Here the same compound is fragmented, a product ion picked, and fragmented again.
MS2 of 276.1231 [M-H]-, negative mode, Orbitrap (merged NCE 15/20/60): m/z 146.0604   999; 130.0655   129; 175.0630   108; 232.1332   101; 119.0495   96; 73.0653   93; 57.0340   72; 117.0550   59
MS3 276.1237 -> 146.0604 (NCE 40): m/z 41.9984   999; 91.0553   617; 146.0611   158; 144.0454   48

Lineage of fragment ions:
C15H18NO4- -(C6H10O3)-> C9H8NO-
- Write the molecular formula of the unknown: C15H19NO4
- SMILES: CC(C)(C)OC(=O)N1CCc2ccccc2C1C(=O)O
